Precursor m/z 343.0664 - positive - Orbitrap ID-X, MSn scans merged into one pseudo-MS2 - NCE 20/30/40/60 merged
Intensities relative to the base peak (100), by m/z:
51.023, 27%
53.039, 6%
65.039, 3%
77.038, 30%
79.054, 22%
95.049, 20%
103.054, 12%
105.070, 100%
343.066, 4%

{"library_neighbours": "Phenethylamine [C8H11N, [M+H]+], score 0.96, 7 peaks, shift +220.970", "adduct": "[M+H]+", "candidate_formulas": "C10H16ClF5N2OS (-0.2 ppm), C18H15ClN2OS (-0.7 ppm), C16H17ClFO3P (+1.0 ppm), C15H16ClFN2O2S (-4.0 ppm); 57 CHNOPSFCl formulas within 5 ppm", "formula": "C18H15ClN2OS", "fragments": "105.070 C8H9+, 103.054 C8H7+, 79.054 C6H7+, 77.038 C6H5+", "groups": "thioether, benzene ring, aryl chloride", "smiles": "Cc1ccccc1CSc1nccn(-c2cccc(Cl)c2)c1=O", "name": "1-(3-chlorophenyl)-3-{[(2-methylphenyl)methyl]sulfanyl}-1,2-dihydropyrazin-2-one"}
